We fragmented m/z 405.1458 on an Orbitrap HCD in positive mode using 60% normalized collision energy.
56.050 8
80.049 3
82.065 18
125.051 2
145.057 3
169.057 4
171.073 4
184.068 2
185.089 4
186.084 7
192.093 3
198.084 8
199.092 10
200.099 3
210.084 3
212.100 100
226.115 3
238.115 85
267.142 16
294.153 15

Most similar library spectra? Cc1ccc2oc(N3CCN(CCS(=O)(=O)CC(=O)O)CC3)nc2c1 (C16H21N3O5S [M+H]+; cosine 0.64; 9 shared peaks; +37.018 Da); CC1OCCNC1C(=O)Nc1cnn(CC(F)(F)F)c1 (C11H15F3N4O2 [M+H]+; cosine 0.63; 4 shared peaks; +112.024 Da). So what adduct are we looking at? [M+H]+. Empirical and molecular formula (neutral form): C16H17F5N6O. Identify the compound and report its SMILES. FC(F)c1cc(N2CCN(Cc3nnc(C(F)(F)F)o3)CC2)nc(C2CC2)n1.
